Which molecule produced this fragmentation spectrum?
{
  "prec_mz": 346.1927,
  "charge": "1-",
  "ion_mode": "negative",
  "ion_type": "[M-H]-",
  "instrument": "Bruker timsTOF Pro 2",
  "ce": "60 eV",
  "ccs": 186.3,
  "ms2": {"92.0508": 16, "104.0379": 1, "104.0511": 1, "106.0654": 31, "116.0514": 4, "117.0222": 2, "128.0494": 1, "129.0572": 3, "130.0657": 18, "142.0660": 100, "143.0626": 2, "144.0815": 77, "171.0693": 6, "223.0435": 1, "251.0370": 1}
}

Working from [M-H]-: M = 346.1927 + 1.0073 = 347.2000 Da.
Mass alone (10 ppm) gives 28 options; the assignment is C22H25N3O, error +0.6 ppm, RDBE 12.
Here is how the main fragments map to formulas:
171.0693 C11H9NO-, loss of C11H15N2
144.0815 C10H10N-, loss of C12H14N2O
142.0660 C10H8N-, loss of C12H16N2O
130.0657 C9H8N-, loss of C13H16N2O
129.0572 C9H7N-, loss of C13H17N2O
116.0514 C8H6N-, loss of C14H18N2O
106.0654 C7H8N-, loss of C15H16N2O
92.0508 C6H6N-, loss of C16H18N2O
Conclusion: 2-(7-methyl-1H-indol-3-yl)-N-(1-phenylpiperidin-3-yl)acetamide, C22H25N3O, N1(c2ccccc2)CCCC(NC(=O)Cc2c[nH]c3c(C)cccc23)C1.
